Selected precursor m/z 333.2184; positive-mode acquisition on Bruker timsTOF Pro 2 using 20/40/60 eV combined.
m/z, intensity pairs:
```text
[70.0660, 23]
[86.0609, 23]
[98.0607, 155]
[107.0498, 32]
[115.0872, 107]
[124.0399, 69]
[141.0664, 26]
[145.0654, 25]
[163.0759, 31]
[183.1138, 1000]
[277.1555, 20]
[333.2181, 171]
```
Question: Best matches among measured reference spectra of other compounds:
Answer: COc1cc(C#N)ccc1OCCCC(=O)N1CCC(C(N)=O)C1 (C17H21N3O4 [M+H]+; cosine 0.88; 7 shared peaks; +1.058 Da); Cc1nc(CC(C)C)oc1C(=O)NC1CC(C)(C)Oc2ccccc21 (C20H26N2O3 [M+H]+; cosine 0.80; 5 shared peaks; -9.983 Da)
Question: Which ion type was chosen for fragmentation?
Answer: [M+H]+
Question: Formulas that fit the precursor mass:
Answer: C17H33O4P (-1.6 ppm), C19H28N2O3 (+3.4 ppm), C14H28F4N2O2 (+7.3 ppm); 19 CHNOPSFCl formulas within 10 ppm
Question: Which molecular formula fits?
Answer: C19H28N2O3
Question: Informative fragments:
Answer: 70.0660 = pyrrolinium (proline/pyrrolidine immonium)
Question: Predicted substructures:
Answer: amide; benzene ring; pyrrolidine
Question: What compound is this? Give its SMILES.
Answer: CC(C)(C)c1ccc(OCCCC(=O)N2CCC(C(N)=O)C2)cc1
